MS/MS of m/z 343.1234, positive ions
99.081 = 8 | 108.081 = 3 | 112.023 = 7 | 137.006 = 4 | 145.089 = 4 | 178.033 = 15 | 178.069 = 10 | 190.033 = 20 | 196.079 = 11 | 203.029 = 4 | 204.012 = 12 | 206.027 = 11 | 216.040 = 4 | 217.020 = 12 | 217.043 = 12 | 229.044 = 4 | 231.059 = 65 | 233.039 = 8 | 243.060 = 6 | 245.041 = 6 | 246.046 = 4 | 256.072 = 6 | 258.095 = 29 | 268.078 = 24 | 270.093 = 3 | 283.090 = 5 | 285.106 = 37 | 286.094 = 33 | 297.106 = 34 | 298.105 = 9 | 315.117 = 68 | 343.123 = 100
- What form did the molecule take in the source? [M+H]+
- Chemical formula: C17H18N4O2S
- Label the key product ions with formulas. 217.020 C9H5N4OS+; 178.033 C9H8NOS+; 99.081 C6H11O+
- Assigned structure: c1(-c2cn(CC3(CC)COC3)nn2)csc(-c2ccccc2O)n1
- MS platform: Bruker timsTOF Pro 2
- CE: 20 eV
- CCS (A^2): 185.0
